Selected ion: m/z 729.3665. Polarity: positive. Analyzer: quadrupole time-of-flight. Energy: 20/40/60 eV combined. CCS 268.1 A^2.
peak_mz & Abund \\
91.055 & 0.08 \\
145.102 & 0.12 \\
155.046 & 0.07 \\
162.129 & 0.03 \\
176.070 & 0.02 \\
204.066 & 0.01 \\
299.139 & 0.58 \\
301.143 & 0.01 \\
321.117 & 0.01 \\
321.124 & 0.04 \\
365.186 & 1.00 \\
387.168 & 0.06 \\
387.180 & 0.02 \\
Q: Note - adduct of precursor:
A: [2M+H]+
Q: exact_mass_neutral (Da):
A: 364.1787
Q: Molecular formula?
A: C22H24N2O3
Q: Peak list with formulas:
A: 365.186 C22H25N2O3+, 299.139 C17H19N2O3+, 155.046 C6H7N2O3+, 145.102 C11H13+, 91.055 C7H7+
Q: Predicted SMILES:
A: c1ccccc1C1(CNC(=O)CN2C(=O)C3C4C=CC(C4)C3C2=O)CCC1
